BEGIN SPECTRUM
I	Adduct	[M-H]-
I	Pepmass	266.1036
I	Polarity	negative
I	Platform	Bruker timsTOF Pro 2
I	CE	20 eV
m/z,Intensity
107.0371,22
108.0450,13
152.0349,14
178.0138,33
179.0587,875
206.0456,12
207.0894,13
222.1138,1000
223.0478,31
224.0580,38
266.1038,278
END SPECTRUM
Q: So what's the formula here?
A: C13H17NO5
Q: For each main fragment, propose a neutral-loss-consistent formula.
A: 224.0580 C10H10NO5-, 223.0478 C10H9NO5-, 222.1138 C12H16NO3-, 179.0587 C9H9NO3-, 178.0138 C8H4NO4-
Q: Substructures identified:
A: carboxylic acid, amide, methoxy, benzene ring
Q: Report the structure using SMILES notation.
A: COCC(=O)Nc1cc(C(=O)O)ccc1OC(C)C
Q: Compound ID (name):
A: 3-(2-methoxyacetamido)-4-(propan-2-yloxy)benzoic acid
